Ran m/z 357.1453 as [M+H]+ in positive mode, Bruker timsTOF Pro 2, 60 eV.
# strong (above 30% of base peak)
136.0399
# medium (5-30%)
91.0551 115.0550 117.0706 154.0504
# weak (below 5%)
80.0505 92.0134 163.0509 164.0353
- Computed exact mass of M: 356.1372
- Best-matching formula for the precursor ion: C19H21N2O5+
- Give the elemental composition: C19H20N2O5
- What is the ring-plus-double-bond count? 11
- What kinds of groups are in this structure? carboxylic acid, amide, benzene ring, pyridine
- In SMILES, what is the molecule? O=C(O)CCC(Cc1ccccc1)NC(=O)c1cc2c(cn1)OCCO2
